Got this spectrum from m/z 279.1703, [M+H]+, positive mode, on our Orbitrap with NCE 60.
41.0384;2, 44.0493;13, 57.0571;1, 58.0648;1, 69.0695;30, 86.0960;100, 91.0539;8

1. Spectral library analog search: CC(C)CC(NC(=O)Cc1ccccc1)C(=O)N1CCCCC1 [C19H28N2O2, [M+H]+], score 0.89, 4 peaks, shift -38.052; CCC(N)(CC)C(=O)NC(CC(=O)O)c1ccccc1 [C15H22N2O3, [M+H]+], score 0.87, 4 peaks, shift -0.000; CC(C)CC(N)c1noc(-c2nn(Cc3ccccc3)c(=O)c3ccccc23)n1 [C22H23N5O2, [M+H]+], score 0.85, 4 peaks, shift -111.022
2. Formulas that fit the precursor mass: C15H22N2O3 (-0.1 ppm), C8H22N8OS (-2.5 ppm), C9H23N6O2P (+3.6 ppm); 6 CHNOPSFCl formulas within 5 ppm
3. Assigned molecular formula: C15H22N2O3
4. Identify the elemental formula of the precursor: C15H23N2O3+
5. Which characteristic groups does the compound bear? ester, methoxy, urea, benzene ring
6. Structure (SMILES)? CCC(C)C(NC(=O)NCc1ccccc1)C(=O)OC
